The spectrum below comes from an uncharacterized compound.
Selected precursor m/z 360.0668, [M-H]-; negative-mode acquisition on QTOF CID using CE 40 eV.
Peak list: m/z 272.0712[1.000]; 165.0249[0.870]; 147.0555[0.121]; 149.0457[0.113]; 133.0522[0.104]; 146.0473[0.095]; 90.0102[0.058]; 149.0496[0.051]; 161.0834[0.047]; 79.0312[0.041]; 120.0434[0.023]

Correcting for [M-H]-, the parent compound comes out at 360.0668 + 1.0073 = 361.0741 Da.
115 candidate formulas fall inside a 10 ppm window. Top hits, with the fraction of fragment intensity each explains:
C17H11N7OS -1.4 ppm, 100%
C11H10F3N7O4 -1.6 ppm, 100%
C14H9F2N7O3 +1.6 ppm, 100%
C16H16ClN5OS -6.5 ppm, 100%
Both C16H16ClN5OS and C17H11N7OS annotate the same product ions, yet the formula is C16H16ClN5OS (-6.5 ppm, RDBE 11).
Breaking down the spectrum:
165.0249 C6H5N4S-, loss of C10H10ClNO
133.0522 C6H5N4-, loss of C10H10ClNOS
Structural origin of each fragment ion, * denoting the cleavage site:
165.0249 *Sc1ncnc2c1cnn2C
133.0522 *c1ncnc2c1cnn2C
The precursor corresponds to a C16H16ClN5OS species with structure O=C(NCc1ccc(Cl)cc1)C(C)Sc1ncnc2c1cnn2C.
Isomeric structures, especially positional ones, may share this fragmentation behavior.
